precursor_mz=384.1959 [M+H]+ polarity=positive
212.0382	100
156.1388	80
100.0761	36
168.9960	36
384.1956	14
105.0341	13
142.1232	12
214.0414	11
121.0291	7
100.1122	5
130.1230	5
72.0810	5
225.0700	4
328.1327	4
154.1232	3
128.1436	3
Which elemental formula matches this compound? C18H29N3O4S
Top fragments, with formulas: 212.0382 C9H10NO3S+; 168.9960 C7H5O3S+; 156.1388 C9H18NO+; 142.1232 C8H16NO+; 130.1230 C7H16NO+; 105.0341 C7H5O+; 100.1122 C6H14N+; 100.0761 C5H10NO+
Key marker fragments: 105.0341 = benzoyl, 100.0761 = methylene-morpholinium
SMILES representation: C1(CNC(=O)c2cccc(S(=O)(=O)N(C)C)c2)CN(CC(C)C)CCO1
MS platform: Bruker timsTOF Pro 2
Collision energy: 40 eV
Collision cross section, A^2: 190.1
